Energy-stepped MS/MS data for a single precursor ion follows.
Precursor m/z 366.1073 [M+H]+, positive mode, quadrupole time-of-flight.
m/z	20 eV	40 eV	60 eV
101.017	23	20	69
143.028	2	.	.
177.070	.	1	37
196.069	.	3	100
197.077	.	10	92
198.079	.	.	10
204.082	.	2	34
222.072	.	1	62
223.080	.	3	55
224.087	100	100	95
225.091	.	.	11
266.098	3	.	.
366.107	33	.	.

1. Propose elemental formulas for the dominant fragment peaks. 224.087 C15H11FN+, 223.080 C15H10FN+, 222.072 C15H9FN+, 177.070 C14H9+
2. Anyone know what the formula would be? C20H16FN3OS
3. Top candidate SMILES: N(C(=O)CCc1c(-c2ccc(F)cc2)[nH]c2ccccc12)c1nccs1
